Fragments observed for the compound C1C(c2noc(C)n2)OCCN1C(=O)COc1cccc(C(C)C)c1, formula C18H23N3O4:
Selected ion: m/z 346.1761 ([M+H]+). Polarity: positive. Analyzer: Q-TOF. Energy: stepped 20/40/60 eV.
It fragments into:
{91.0549, 85} "C7H7+",{98.0608, 41} "C5H8NO+",{119.0863, 60} "C9H11+",{140.0828, 46} "C6H10N3O+",{149.0970, 44} "C10H13O+",{182.0933, 92} "C8H12N3O2+",{304.1660, 42} "C16H22N3O3+",{346.1769, 100} "C18H24N3O4+"
